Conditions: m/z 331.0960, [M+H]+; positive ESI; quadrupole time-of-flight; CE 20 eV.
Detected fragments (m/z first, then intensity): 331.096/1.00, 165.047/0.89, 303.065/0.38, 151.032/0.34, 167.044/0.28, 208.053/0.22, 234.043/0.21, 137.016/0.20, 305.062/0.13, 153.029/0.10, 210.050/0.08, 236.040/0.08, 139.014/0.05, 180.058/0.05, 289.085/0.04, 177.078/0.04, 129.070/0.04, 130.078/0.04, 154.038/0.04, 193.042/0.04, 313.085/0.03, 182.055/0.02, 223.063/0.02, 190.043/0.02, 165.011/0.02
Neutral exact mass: 330.0884. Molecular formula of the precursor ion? C16H16ClN4O2+. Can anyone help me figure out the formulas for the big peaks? 303.065 C14H12ClN4O2+, 165.047 C10H10Cl+, 151.032 C9H8Cl+. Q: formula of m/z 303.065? C14H12ClN4O2+. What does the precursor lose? C2H4 (ethylene) to 303.065. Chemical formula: C16H15ClN4O2. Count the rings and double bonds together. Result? 11. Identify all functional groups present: benzene ring; aryl chloride. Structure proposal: Cc1nc(Cc2noc(C3(c4ccc(Cl)cc4)CCC3)n2)no1.
